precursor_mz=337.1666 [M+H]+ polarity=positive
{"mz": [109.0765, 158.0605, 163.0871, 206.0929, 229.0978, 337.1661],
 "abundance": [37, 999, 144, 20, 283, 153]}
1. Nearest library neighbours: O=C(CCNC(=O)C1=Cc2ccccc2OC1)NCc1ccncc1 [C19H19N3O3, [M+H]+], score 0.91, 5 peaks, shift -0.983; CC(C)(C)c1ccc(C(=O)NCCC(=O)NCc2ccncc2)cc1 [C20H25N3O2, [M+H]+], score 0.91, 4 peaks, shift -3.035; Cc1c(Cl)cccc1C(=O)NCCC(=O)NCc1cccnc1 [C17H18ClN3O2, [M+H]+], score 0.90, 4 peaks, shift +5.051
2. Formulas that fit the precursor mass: C11H22ClFN8O (+1.2 ppm), C19H20N4O2 (+2.1 ppm), C13H22F2N4O4 (-4.7 ppm), C14H18F2N8 (-8.7 ppm); 44 CHNOPSFCl formulas within 10 ppm
3. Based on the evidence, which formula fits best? C19H20N4O2
4. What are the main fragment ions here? 229.0978 C13H13N2O2+; 163.0871 C9H11N2O+; 158.0605 C10H8NO+
5. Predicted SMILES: Cc1ccc(NC(=O)CCNC(=O)c2cn(C)c3ccccc23)nc1
6. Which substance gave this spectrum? 3-[(1-methyl-1H-indol-3-yl)formamido]-N-(5-methylpyridin-2-yl)propanamide
7. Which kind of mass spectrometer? Bruker timsTOF Pro 2
8. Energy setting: 20 eV
9. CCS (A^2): 185.3
